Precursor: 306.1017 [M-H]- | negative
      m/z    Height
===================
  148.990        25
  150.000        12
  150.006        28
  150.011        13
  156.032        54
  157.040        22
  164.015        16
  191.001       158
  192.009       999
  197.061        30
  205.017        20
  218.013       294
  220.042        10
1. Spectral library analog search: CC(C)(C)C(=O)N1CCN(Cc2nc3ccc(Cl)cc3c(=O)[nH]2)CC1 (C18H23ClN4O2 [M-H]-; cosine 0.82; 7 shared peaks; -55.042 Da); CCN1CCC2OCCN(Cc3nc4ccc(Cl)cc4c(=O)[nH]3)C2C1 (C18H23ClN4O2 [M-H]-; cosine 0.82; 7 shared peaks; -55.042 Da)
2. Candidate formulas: C15H18ClN3O2 (+0.7 ppm), C12H22Cl2F3N (+2.7 ppm), C8H20F2N3O5P (-6.1 ppm), C8H12F3N9O (-8.8 ppm); 40 CHNOPSFCl formulas within 10 ppm
3. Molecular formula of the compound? C15H18ClN3O2
4. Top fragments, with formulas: 218.013 C10H5ClN3O-, 191.001 C9H4ClN2O-
5. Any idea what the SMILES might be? CC1COCCN(Cc2nc3ccc(Cl)cc3c(=O)[nH]2)C1
6. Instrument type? Bruker timsTOF Pro 2
7. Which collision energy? 60 eV
8. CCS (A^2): 173.2
